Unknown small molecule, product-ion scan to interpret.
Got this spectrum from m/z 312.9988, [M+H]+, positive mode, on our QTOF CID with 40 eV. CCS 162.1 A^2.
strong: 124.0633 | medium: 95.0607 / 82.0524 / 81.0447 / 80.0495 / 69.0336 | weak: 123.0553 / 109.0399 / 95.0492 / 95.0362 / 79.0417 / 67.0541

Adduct [M+H]+ -> M = 312.9988 - 1.0073 = 311.9915 Da
Elemental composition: C12H10BrFN2O2, +1.8 ppm, RDBE 8.
Product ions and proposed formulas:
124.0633 C6H8N2O+, loss of C6H3BrFO
123.0553 C6H7N2O+, loss of C6H4BrFO
109.0399 C5H5N2O+, loss of C7H6BrFO
95.0607 C5H7N2+, loss of C7H4BrFO2
82.0524 C4H6N2+, loss of C8H5BrFO2
81.0447 C4H5N2+, loss of C8H6BrFO2
Q: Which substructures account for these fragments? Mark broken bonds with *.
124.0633 *Cc1nnc(C2CC2)o1
123.0553 *Cc1nnc(C2CC2)o1
109.0399 *c1nnc(C2CC2)o1
Formula C12H10BrFN2O2 - structure Fc1cc(Br)ccc1OCc1nnc(C2CC2)o1.
